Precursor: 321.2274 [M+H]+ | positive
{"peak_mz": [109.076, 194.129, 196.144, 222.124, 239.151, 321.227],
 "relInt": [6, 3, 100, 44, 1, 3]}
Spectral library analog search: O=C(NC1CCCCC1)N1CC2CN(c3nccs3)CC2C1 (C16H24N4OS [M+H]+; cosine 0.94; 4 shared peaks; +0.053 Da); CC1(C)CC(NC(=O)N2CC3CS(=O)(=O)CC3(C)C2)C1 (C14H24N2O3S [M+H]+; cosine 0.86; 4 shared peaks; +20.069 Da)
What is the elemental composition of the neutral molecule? C17H28N4O2
Parent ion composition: C17H29N4O2+
Interpreted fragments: 222.124 C11H16N3O2+; 196.144 C10H18N3O+; 109.076 C6H9N2+
Identify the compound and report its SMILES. CC(C)c1nnc(C2CCN(C(=O)NC3CCCCC3)CC2)o1
Which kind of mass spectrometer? Orbitrap ID-X
CE: NCE 30%
